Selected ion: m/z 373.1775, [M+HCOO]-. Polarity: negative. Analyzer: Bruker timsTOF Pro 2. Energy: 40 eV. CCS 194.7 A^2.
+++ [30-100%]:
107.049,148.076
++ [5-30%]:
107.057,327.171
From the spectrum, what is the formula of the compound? C19H24N2O3. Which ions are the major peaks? 327.171 C19H23N2O3-; 148.076 C9H10NO-; 107.049 C7H7O-. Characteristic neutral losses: CH2O2 (formic acid from the adduct) to 327.171. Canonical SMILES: O=C(NC1COc2ccccc2C1)NC1C2CCOC2C12CCC2.
